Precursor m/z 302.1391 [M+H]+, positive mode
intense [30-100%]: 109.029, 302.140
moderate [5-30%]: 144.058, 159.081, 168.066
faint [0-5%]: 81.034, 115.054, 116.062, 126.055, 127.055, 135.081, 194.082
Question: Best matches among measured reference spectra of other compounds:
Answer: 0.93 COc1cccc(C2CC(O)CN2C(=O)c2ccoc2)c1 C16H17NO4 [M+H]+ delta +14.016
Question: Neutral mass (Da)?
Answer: 301.1314
Question: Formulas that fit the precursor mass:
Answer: C17H19NO4 (+1.4 ppm), C15H16FN5O (-6.9 ppm), C17H20ClN3 (-9.1 ppm); 32 CHNOPSFCl formulas within 10 ppm
Question: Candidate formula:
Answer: C17H19NO4
Question: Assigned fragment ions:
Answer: 168.066 C8H10NO3+, 159.081 C11H11O+, 144.058 C10H8O+, 127.055 C10H7+, 126.055 C6H8NO2+, 109.029 C6H5O2+, 81.034 C5H5O+
Question: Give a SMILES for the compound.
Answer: COc1cccc(C2CC(O)CN2C(=O)c2coc(C)c2)c1
Question: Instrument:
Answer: Bruker timsTOF Pro 2
Question: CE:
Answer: stepped 20/40/60 eV
Question: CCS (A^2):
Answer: 169.8
